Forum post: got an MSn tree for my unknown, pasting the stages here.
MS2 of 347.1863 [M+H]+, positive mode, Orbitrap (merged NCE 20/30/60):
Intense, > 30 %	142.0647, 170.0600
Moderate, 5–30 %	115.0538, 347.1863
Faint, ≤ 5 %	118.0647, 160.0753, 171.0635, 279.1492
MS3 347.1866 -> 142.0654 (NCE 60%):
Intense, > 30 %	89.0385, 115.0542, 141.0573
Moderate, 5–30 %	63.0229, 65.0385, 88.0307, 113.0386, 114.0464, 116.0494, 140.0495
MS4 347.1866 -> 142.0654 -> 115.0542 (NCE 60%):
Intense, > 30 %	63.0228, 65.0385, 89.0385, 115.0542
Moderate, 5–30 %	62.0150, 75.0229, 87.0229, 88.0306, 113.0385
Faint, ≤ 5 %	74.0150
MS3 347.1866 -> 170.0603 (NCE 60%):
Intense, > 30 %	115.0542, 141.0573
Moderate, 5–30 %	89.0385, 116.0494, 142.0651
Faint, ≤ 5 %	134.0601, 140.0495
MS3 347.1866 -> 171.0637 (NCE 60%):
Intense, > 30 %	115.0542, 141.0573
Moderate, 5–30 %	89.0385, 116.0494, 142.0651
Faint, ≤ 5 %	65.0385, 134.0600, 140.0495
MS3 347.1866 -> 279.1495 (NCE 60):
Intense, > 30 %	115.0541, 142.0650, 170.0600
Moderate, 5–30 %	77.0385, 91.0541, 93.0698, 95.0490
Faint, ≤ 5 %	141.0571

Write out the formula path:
C21H23N4O+ -(C11H15N3O)-> C10H8N+ -(CHN)-> C9H7+
C21H23N4O+ -(C10H15N3)-> C11H8NO+
C21H23N4O+ -(C3H4N2)-> C18H19N2O+
{"formula": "C21H22N4O", "smiles": "c1cccn1-c1ccc(C(=O)N2C3CCC2CC(n2cccn2)C3)cc1"}
